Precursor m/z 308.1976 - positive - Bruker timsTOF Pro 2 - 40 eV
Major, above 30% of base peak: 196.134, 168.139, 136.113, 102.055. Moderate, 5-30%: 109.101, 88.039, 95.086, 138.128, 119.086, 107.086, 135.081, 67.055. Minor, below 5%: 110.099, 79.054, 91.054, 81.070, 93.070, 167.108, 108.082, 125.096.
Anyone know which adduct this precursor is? [M+H]+
What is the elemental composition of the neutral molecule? C16H25N3O3
Putative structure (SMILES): CCCc1noc(CN2C(C(=O)OC)CC3CCCCC32)n1
